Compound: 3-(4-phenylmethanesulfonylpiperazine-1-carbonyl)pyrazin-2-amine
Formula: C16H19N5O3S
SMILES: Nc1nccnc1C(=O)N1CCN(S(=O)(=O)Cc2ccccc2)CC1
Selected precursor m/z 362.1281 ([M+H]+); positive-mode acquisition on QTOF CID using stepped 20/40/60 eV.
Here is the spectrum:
**above 30% of base peak** 91.0543 [C7H7+]
**5-30%** 206.1041 [C9H12N5O+] 298.1665 362.1283 [C16H20N5O3S+]
**below 5%** 65.0387 94.0401 [C4H4N3+] 95.0478 96.0558 [C4H6N3+] 165.0776 [C7H9N4O+]
Collision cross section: 178.6
